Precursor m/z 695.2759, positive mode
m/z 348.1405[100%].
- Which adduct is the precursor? [2M+H]+
- What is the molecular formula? C19H19F2NO3
- Formula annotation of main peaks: 348.1405 C19H20F2NO3+
- Instrument: Bruker timsTOF Pro 2
- Collision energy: 20 eV
- CCS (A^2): 245.5
